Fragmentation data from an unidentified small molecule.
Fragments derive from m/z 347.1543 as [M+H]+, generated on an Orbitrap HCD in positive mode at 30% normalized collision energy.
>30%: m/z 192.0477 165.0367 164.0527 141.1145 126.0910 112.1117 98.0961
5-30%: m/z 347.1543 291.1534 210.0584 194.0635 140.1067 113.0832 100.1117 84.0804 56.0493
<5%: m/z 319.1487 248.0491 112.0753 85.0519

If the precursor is [M+H]+, then M = 347.1543 - 1.0073 = 346.1470 Da.
Mass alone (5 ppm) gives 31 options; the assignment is C17H22N4O2S, error +2.0 ppm, RDBE 9.
Reading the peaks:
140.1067 C8H14NO+, loss of C9H9N3OS
126.0910 C7H12NO+, loss of C10H11N3OS
112.1117 C7H14N+, loss of C10H9N3O2S
100.1117 C6H14N+, loss of C11H9N3O2S
98.0961 C6H12N+, loss of C11H11N3O2S
84.0804 C5H10N+, loss of C12H13N3O2S; tetrahydropyridinium (piperidine type)
56.0493 C3H6N+, loss of C14H17N3O2S
Likely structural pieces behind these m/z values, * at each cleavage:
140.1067 *CC(=O)N1CCC(C)CC1
126.0910 *C(=O)N1CCC(C)CC1
100.1117 *N1CCC(C)CC1
98.0961 *N1CCC(C)CC1
Formula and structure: C17H22N4O2S; CC1CCN(C(=O)Cn2nnc3sc4c(c3c2=O)CCCC4)CC1
